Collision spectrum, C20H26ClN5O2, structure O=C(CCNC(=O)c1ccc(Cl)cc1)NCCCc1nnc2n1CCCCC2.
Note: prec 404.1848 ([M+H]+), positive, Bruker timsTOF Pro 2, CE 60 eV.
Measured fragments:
111.0003 (13, C6H4Cl+), 122.0724 (46), 136.0877 (18, C7H10N3+), 138.9955 (49, C7H4ClO+), 150.1029 (4, C8H12N3+), 178.1349 (100), 195.1605 (5, C10H19N4+)
